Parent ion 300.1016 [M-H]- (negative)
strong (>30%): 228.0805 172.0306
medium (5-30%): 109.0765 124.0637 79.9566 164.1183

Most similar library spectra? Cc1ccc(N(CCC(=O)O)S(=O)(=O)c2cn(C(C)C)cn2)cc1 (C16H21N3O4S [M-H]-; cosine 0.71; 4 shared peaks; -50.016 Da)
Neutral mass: 301.1096
Which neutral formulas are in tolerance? C11H21ClFNO5 (-1.2 ppm), C12H19N3O4S (-2.5 ppm), C14H20ClNO4 (+2.6 ppm), C13H20NO5P (+3.2 ppm), C10H13F2N7O2 (-3.3 ppm); 22 CHNOPSFCl formulas within 5 ppm
Molecular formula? C12H19N3O4S
Write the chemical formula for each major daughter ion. 228.0805 C9H14N3O2S-; 172.0306 C6H8N2O2S-; 109.0765 C6H9N2-; 79.9566 O3S-
Which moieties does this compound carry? carboxylic acid; sulfonamide; imidazole
SMILES: CC(C)c1ncc(S(=O)(=O)N(CCC(=O)O)C2CC2)[nH]1
Which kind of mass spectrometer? Orbitrap ID-X
Energy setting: 30% (normalized)
